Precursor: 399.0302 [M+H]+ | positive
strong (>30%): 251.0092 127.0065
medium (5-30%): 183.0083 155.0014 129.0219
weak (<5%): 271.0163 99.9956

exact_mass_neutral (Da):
398.0216
Candidate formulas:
C16H10ClF3N4OS (+3.3 ppm), C13H14ClF2N2O6P (-4.2 ppm), C14H14F3O6PS (+7.1 ppm); 249 CHNOPSFCl formulas within 10 ppm
Formula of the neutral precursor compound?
C16H10ClF3N4OS
Q: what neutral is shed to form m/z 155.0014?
C10H7F3N2S
Detected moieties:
amide, benzene ring, thiazole, pyrimidine, trifluoromethyl, aryl chloride
Can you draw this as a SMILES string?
Cc1ncc(Cl)c(C(=O)Nc2nc(-c3ccccc3C(F)(F)F)cs2)n1
Instrument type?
Bruker timsTOF Pro 2
Which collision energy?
40 eV
CCS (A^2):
185.0
